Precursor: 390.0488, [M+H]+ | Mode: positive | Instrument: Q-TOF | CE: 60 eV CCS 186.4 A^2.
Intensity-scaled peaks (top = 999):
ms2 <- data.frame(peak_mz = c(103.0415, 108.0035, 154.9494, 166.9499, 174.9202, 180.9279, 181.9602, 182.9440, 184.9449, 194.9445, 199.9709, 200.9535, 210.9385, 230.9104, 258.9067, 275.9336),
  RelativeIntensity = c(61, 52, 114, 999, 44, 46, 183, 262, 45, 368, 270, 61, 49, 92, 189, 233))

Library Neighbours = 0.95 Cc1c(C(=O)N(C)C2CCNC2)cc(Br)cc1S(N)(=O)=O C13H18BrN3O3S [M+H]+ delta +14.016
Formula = C14H20BrN3O3S
Precursor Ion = C14H21BrN3O3S+
Fragments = 275.9336 C8H7BrNO3S+, 194.9445 C8H4BrO+, 166.9499 C7H4Br+
Smiles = N(C)C1CCN(C(=O)c2cc(Br)cc(S(N)(=O)=O)c2C)CC1
Name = 5-bromo-2-methyl-3-[4-(methylamino)piperidine-1-carbonyl]benzene-1-sulfonamide
